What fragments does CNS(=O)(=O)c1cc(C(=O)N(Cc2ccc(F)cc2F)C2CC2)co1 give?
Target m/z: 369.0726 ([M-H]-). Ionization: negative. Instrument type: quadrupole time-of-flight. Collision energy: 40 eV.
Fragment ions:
258.0907 0.386
228.0843 0.673
190.0700 0.436
186.0372 0.425
175.0429 0.346
163.0383 0.257
109.0174 0.606
93.9968 1.000 <CH4NO2S->
CCS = 188.4
